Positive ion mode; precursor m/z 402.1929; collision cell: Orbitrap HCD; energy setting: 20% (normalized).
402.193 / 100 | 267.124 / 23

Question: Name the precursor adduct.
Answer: [M+H]+
Question: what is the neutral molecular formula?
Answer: C23H23N5O2
Question: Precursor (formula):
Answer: C23H24N5O2+
Question: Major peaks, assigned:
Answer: 267.124 C15H15N4O+
Question: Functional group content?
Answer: ketone, urea, benzene ring, pyrrolidine
Question: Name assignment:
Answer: 3-(3-ACETYLPHENYL)-1-{3-[6-(PYRROLIDIN-1-YL)PYRIDAZIN-3-YL]PHENYL}UREA
Question: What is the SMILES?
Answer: O=C(C)c1cccc(NC(=O)Nc2cccc(-c3ccc(N4CCCC4)nn3)c2)c1
